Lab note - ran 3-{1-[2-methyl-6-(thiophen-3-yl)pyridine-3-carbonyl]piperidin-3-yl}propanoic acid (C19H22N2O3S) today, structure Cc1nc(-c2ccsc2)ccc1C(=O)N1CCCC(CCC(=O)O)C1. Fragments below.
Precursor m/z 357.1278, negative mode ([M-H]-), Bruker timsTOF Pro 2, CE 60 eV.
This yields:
Medium: 82.9943 / 116.0523
Large: 174.0384
CCS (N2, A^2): 197.9
